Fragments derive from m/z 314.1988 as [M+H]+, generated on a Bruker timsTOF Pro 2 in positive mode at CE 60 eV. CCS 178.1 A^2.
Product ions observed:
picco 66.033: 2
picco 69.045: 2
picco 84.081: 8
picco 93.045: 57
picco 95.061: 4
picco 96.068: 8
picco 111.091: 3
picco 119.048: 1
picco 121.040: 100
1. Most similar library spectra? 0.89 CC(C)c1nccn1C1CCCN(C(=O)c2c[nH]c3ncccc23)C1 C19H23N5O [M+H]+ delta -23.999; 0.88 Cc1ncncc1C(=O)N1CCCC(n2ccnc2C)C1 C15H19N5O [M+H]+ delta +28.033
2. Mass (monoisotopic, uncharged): 313.1903
3. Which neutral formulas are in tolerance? C16H28ClN3O (-1.8 ppm), C11H25F2N5O3 (-3.3 ppm), C17H23N5O (+4.0 ppm), C12H29FN3O3P (-4.9 ppm); 15 CHNOPSFCl formulas within 10 ppm
4. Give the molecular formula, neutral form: C17H23N5O
5. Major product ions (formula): 121.040 C6H5N2O+, 96.068 C5H8N2+, 95.061 C5H7N2+, 93.045 C5H5N2+, 84.081 C5H10N+
6. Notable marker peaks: 84.081 = tetrahydropyridinium (piperidine type)
7. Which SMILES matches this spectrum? Cc1ncncc1C(=O)N1CCCC(n2ccnc2C(C)C)C1
